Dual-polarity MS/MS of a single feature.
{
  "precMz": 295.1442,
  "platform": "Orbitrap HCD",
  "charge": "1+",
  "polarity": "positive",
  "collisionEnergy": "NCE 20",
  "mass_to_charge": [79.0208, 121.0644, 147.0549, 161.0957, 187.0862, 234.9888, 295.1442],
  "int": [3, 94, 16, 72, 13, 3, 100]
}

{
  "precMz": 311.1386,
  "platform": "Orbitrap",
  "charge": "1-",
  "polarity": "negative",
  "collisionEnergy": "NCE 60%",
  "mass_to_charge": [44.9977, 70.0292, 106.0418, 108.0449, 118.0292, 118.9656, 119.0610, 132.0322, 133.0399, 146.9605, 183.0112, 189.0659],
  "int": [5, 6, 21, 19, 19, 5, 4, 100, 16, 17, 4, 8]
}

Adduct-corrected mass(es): 312.1475 from 295.1442 as [M+H-H2O]+; 312.1459 from 311.1386 as [M-H]-.
Candidate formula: C18H20N2O3
For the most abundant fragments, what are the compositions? from the [M-H]- precursor, 189.0659 C10H9N2O2-, 133.0399 C7H5N2O-, 132.0322 C7H4N2O-, 118.0292 C7H4NO-, 106.0418 C7H6O-
SMILES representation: COc1ccc(CC(C)(O)CNc2nc3ccccc3o2)cc1
